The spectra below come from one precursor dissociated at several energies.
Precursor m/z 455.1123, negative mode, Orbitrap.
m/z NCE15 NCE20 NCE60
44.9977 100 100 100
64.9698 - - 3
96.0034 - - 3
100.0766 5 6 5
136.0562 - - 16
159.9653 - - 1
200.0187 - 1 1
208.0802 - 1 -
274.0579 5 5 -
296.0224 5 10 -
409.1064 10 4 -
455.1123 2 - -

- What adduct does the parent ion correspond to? [M+HCOO]-
- Peak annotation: 136.0562 C8H7FN-
- Write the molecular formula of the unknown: C19H23FN2O3S2
- Annotation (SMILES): CC(C)(C)C(=O)NCCc1ccc(S(=O)(=O)N2CCc3cc(F)ccc32)s1
